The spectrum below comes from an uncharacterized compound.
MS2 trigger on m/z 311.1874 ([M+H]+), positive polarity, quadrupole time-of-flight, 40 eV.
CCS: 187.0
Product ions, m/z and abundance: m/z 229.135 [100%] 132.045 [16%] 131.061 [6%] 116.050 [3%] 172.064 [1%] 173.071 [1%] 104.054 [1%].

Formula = C18H22N4O
Smiles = CCC(C)Cc1nc(-c2cccc(Cn3ccnc3C)c2)no1
